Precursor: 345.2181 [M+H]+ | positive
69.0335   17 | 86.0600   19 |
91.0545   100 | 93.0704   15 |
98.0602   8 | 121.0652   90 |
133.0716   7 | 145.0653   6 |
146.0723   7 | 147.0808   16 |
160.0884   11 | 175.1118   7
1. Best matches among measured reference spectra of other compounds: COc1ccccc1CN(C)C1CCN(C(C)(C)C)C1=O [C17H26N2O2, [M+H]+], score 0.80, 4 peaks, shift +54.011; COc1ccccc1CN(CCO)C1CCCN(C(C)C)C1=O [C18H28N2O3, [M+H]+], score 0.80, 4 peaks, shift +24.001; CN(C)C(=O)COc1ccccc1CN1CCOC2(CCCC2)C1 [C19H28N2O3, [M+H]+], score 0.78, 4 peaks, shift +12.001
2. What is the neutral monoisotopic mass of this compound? 344.2100
3. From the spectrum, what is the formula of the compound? C20H28N2O3
4. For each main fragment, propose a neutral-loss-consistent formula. 147.0808 C10H11O+, 121.0652 C8H9O+, 91.0545 C7H7+, 86.0600 C4H8NO+, 69.0335 C4H5O+
5. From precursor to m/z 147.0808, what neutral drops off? C10H18N2O2
6. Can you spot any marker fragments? 91.0545 = benzyl/tropylium
7. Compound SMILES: COc1ccccc1CC1CCCN1C(=O)CCCNC(=O)C1CC1
8. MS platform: Bruker timsTOF Pro 2
9. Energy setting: 60 eV
10. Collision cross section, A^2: 181.9
